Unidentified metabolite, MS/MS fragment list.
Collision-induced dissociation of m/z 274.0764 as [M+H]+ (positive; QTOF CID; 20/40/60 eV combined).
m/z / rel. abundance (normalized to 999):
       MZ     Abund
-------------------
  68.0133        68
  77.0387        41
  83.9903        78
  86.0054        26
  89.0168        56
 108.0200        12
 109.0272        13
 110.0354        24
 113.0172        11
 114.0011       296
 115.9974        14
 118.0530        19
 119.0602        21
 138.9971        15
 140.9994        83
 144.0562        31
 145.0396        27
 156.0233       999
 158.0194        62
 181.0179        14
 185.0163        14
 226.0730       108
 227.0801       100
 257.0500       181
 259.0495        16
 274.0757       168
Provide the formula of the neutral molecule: C12H11N5OS. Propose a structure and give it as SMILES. CSc1n[nH]c(N)c1-c1nc(-c2ccccc2)no1.
